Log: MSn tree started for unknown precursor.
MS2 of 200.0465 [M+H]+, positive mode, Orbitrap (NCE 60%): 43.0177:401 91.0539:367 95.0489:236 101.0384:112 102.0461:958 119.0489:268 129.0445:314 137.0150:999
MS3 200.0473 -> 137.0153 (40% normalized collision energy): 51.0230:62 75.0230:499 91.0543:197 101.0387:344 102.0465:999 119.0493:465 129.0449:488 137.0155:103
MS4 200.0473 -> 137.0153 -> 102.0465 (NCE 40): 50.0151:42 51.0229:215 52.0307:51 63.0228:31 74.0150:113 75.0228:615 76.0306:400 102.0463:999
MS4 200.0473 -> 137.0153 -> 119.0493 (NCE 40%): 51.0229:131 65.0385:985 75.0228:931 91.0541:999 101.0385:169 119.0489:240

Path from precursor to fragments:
C9H11ClNO2+ -(CH5NO2)-> C8H6Cl+ -(Cl)-> C8H6+
Molecular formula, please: C9H10ClNO2. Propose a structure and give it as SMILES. CC(N)(C(=O)O)c1ccccc1Cl.
